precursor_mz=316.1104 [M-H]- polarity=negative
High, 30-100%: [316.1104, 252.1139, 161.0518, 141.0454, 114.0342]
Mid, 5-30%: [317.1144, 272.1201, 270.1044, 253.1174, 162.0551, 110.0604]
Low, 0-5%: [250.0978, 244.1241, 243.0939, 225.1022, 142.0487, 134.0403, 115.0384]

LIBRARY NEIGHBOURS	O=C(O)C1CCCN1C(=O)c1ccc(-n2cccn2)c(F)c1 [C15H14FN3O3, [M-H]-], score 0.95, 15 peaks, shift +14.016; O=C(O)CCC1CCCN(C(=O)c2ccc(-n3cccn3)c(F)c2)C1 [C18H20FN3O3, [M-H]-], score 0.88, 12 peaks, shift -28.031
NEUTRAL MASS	317.1176
FORMULA	C16H16FN3O3
FRAGMENTS	252.1139 C15H14N3O-, 161.0518 C9H6FN2-, 141.0454 C9H5N2-
SMILES	C1CCC(C(=O)O)N(C(=O)c2ccc(-n3cccn3)c(F)c2)C1
INSTRUMENT	Bruker timsTOF Pro 2
COLLISION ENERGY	20/40/60 eV combined
CCS	257.1
